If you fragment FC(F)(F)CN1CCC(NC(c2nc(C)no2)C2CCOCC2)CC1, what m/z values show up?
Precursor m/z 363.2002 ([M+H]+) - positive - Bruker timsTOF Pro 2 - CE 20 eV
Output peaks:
[279.169] 100 [C13H22F3N2O+] / [164.069] 43 [C7H9F3N+] / [363.201] 24 [C16H26F3N4O2+] / [166.084] 8 [C7H11F3N+] / [154.123] 7 [C9H16NO+] / [138.053] 2 [C5H7F3N+]
CCS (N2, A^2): 177.7
